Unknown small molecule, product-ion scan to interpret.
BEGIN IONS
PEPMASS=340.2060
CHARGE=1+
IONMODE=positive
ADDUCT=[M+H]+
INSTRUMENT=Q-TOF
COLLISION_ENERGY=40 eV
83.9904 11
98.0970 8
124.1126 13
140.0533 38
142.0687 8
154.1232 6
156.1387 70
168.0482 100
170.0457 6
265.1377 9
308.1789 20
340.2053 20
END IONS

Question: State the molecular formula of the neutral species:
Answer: C17H29N3O2S
Question: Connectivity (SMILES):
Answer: COCCN1CCC(CNC(=O)c2cnc(C(C)(C)C)s2)CC1
